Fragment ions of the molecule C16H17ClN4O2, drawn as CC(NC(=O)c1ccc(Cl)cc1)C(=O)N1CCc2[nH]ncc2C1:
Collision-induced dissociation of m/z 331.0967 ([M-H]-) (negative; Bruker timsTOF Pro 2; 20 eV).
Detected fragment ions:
-----
122.072 11 (C6H8N3-)
208.017 8 (C10H7ClNO2-)
225.044 100 (C10H10ClN2O2-)
237.043 25 (C11H10ClN2O2-)
331.097 68 (C16H16ClN4O2-)
-----
